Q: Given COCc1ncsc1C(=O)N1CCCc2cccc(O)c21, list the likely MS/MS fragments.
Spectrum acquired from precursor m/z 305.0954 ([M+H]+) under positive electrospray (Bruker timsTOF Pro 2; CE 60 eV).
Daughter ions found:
70.995[0.57] 98.006[0.59] 103.055[1.00] 126.001[0.81] 130.066[0.79]
131.050[0.56] 132.046[0.54] 146.061[0.52]
Collision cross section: 162.0
